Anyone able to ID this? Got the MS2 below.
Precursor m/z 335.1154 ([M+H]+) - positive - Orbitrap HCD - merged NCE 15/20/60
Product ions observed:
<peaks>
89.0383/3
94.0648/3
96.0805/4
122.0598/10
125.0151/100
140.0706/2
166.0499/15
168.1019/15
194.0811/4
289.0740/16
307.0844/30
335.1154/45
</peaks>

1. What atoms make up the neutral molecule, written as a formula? C17H19ClN2O3
2. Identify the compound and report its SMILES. CCOC(=O)c1[nH]c(C)c(C(=O)NCc2cccc(Cl)c2)c1C
